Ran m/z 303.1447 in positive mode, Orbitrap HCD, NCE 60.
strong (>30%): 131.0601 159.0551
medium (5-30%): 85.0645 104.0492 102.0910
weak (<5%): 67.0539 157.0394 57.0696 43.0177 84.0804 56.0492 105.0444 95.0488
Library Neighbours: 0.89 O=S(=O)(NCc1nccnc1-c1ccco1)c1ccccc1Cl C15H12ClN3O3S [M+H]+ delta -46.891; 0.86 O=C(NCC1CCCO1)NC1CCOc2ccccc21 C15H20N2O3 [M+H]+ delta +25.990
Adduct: [M+H]+
Formula: C15H18N4O3
Fragments: 159.0551 C9H7N2O+, 157.0394 C9H5N2O+, 131.0601 C8H7N2+, 102.0910 C5H12NO+, 85.0645 C5H9O+, 67.0539 C5H7+
Diagnostic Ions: 57.0696 = butyl cation
Smiles: c1cnc(-c2ccoc2)c(CNC(=O)NCC2CCCO2)n1
